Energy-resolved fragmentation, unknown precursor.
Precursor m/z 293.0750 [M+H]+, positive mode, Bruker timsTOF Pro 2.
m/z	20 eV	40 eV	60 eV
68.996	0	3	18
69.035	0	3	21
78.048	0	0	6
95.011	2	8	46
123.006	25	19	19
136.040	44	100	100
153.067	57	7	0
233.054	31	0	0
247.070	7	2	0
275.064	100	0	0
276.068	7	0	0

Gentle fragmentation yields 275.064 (C11H10F3N2O3+) as the main ion, while stronger fragmentation makes 136.040 (C7H6NO2+) the main ion.
- Major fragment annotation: 275.064 C11H10F3N2O3+, 233.054 C9H8F3N2O2+, 136.040 C7H6NO2+, 123.006 C4H2F3O+, 95.011 C3H2F3+, 68.996 C3HO2+
- What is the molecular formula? C11H11F3N2O4
- Deduced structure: O=C(O)CC(NC(=O)c1cc(C2CC2)on1)C(F)(F)F
